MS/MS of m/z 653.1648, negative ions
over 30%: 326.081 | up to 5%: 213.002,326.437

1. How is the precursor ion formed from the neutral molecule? [2M-H]-
2. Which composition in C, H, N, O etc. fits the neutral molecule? C11H16F3N3O3S
3. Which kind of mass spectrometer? Bruker timsTOF Pro 2
4. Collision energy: 40 eV
5. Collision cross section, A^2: 224.0
